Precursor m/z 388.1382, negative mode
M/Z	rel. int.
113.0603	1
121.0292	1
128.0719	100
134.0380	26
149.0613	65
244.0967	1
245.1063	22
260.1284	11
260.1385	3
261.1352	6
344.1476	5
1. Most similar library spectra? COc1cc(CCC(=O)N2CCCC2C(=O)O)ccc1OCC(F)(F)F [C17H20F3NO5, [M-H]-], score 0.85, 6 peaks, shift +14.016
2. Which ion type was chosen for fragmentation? [M-H]-
3. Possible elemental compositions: C18H22F3NO5 (+1.2 ppm), C11H28ClN7O2S2 (+5.2 ppm), C17H20FN7OS (+5.3 ppm), C21H27NO2S2 (-7.3 ppm); 108 CHNOPSFCl formulas within 10 ppm
4. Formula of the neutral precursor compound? C18H22F3NO5
5. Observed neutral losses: CO2 (carbon dioxide) to 344.1476
6. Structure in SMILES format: N1(C(=O)CCc2ccc(OCC(F)(F)F)c(OC)c2)CCCC(C(=O)O)C1
7. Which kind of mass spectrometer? Bruker timsTOF Pro 2
8. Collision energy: 40 eV
9. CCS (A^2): 184.7
